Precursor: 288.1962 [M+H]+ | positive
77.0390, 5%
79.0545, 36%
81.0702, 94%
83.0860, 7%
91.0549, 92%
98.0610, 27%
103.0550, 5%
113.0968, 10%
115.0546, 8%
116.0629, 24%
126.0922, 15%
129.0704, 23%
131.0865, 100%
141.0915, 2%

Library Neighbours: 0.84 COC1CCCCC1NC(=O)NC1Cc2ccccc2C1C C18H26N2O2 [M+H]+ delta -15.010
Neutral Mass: 287.1885
Formula: C18H25NO2
Fragments: 131.0865 C10H11+, 129.0704 C10H9+, 126.0922 C7H12NO+, 116.0629 C9H8+, 98.0610 C5H8NO+, 91.0549 C7H7+, 81.0702 C6H9+, 79.0545 C6H7+
Groups: amide; methoxy; benzene ring
Smiles: COCCC1(C(=O)NCC2CC2c2ccccc2)CCC1
Instrument: Bruker timsTOF Pro 2
Collision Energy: 40 eV
Ccs: 173.1
